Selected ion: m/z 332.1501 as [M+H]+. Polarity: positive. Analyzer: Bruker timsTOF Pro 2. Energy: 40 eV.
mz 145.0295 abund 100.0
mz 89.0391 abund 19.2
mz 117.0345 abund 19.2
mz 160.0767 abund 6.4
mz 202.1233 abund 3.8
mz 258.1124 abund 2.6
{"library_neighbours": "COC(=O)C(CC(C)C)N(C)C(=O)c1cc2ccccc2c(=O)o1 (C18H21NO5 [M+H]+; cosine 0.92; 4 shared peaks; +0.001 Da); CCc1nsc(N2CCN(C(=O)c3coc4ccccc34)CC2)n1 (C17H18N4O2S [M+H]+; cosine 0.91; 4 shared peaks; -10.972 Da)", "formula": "C18H21NO5", "fragments": "160.0767 C10H10NO+; 145.0295 C9H5O2+; 117.0345 C8H5O+", "smiles": "CCCN(C(=O)c1cc2ccccc2c(=O)o1)C(C)C(=O)OCC", "name": "ethyl 2-[1-(1-oxo-1H-isochromen-3-yl)-N-propylformamido]propanoate"}
